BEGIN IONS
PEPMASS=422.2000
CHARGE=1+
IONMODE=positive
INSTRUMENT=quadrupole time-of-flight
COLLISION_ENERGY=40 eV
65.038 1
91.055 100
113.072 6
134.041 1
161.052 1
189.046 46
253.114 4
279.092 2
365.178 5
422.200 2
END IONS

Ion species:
[M+H]+
Neutral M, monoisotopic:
421.1914
Formulas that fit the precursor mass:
C23H24FN5O2 (+3.1 ppm), C14H27F4N5O5 (-5.0 ppm), C12H26F3N7O6 (+7.3 ppm); 112 CHNOPSFCl formulas within 10 ppm
What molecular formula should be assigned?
C23H24FN5O2
Interpreted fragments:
189.046 C10H6FN2O+; 113.072 C5H9N2O+; 91.055 C7H7+
Characteristic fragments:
91.055 = benzyl/tropylium
Present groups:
amide; urea; benzene ring; piperazine; imidazole; aryl fluoride
Putative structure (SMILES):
CN(Cc1ccccc1)C(=O)N1CCN(C(=O)c2cncn2-c2ccc(F)cc2)CC1
